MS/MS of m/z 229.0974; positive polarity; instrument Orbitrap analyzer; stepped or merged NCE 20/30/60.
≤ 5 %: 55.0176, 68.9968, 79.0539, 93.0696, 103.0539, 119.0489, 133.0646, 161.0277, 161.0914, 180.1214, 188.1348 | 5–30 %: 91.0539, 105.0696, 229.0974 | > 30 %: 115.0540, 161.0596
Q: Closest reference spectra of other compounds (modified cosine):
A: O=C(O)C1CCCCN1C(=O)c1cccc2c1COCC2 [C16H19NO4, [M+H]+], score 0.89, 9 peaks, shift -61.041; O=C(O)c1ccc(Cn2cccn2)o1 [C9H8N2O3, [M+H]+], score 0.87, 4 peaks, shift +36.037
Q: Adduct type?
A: [M+H]+
Q: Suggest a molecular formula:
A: C13H12N2O2
Q: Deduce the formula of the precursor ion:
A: C13H13N2O2+
Q: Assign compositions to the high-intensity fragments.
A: 161.0596 C10H9O2+; 115.0540 C9H7+; 105.0696 C8H9+; 91.0539 C7H7+; 68.9968 C3HO2+
Q: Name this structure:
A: ozagrel
Q: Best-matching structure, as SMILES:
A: O=C(O)C=Cc1ccc(Cn2ccnc2)cc1
